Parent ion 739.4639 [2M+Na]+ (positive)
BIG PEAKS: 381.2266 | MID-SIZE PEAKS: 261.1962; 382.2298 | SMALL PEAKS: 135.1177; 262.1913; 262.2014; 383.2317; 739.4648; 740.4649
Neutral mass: 358.2369
Q: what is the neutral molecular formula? C20H30N4O2
What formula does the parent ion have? C40H60N8NaO4+
RDBE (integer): 8
SMILES: CCc1nc(C2CCCN2CC(=O)NC2C3CC4CC(C3)CC2C4)no1
MS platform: Bruker timsTOF Pro 2
Collision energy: 20/40/60 eV combined
Collision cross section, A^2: 271.9
